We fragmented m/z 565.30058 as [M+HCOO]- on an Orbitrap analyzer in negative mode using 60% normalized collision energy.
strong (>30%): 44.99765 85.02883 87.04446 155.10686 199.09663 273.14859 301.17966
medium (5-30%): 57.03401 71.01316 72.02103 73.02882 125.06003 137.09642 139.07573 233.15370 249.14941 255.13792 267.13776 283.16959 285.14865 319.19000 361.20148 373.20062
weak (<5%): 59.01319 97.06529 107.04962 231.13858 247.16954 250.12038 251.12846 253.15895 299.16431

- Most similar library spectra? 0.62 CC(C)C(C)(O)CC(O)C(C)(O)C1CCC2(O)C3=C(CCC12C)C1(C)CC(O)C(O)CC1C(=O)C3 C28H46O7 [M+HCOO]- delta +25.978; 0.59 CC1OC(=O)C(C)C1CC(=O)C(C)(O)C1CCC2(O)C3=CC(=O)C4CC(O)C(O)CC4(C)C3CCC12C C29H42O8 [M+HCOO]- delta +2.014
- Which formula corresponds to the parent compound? C29H44O8
- Key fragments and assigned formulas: 301.17966 C19H25O3-; 273.14859 C17H21O3-; 199.09663 C10H15O4-; 155.10686 C9H15O2-; 87.04446 C4H7O2-; 85.02883 C4H5O2-; 72.02103 C3H4O2-; 44.99765 CHO2-
- Ontology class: Triterpenoids
- Classify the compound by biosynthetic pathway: Terpenoids; Steroids; Ecdysteroids
- What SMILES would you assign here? CC1OC(=O)C(C)C1CC(O)C(C)(O)C1CCC2(O)C3=CC(=O)C4CC(O)C(O)CC4(C)C3CCC12C
- Can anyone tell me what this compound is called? Cyasterone
